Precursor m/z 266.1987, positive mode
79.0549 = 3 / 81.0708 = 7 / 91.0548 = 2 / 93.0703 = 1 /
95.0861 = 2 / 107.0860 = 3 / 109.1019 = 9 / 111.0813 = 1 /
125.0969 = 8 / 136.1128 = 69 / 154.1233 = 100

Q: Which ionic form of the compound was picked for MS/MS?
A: [M+H]+
Q: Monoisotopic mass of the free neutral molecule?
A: 265.1903
Q: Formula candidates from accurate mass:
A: C10H24FN5O2 (+0.1 ppm), C13H23N5O (+4.4 ppm), C10H27N5OS (-8.3 ppm), C12H27NO5 (+9.4 ppm); 6 CHNOPSFCl formulas within 10 ppm
Q: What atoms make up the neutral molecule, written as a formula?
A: C13H23N5O
Q: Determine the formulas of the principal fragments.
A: 154.1233 C9H16NO+; 136.1128 C9H14N+; 125.0969 C8H13O+; 109.1019 C8H13+; 81.0708 C6H9+; 79.0549 C6H7+
Q: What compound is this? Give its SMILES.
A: CC(C)n1nnnc1CN1CCC(O)C12CCCC2
Q: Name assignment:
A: 1-{[1-(propan-2-yl)-1H-1,2,3,4-tetrazol-5-yl]methyl}-1-azaspiro[4.4]nonan-4-ol
Q: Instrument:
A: Bruker timsTOF Pro 2
Q: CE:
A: 40 eV
